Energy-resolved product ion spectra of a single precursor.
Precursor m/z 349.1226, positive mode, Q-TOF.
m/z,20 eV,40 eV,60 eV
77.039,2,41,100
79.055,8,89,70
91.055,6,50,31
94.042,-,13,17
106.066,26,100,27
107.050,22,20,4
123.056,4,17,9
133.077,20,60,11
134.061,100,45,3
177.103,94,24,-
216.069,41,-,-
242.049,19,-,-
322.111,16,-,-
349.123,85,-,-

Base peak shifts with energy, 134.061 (C8H8NO+) first, then 77.039 (C6H5+) at the top of the ramp.
1. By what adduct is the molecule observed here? [M+H]+
2. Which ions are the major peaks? 322.111 C16H20NO4S+; 242.049 C10H12NO4S+; 216.069 C9H14NO3S+; 177.103 C10H13N2O+; 134.061 C8H8NO+; 133.077 C8H9N2+; 123.056 C6H7N2O+; 107.050 C7H7O+
3. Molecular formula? C17H20N2O4S
4. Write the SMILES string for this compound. C1C2(CC2)CC1(C#N)C(=O)NCCOc1ccc(S(C)(=O)=O)cc1
